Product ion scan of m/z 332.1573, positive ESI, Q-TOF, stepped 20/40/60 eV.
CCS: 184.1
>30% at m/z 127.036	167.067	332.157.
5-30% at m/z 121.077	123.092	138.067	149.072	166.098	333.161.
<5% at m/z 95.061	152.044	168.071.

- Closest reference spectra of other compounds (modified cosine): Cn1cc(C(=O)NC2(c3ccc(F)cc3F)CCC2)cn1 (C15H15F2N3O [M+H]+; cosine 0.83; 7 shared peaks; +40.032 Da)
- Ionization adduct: [M+H]+
- Possible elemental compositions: C9H22FN5O7 (-0.9 ppm), C18H19F2N3O (+1.2 ppm), C11H26ClN3O6 (-3.0 ppm); 43 CHNOPSFCl formulas within 10 ppm
- Neutral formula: C18H19F2N3O
- Rings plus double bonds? 10
- Moieties: amide, benzene ring, pyrazole, aryl fluoride
- Structure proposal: Cn1cc(C(=O)NC2CCCc3c(F)cc(F)cc32)c(C2CC2)n1
